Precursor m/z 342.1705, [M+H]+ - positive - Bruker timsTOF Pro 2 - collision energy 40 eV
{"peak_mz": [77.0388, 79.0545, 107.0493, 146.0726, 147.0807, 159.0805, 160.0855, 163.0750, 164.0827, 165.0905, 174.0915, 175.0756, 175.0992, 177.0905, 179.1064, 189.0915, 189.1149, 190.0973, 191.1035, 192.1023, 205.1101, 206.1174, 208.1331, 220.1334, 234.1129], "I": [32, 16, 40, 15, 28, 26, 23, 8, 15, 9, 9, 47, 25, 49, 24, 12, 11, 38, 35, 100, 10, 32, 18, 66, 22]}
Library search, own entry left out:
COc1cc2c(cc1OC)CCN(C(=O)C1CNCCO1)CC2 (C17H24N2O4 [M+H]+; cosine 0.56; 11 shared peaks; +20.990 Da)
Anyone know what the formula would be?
C20H23NO4
Any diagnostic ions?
107.0493 = hydroxybenzyl, 77.0388 = phenyl
Assigned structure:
COc1cc2c(cc1OC)CCN(C(=O)COc1ccccc1)CC2
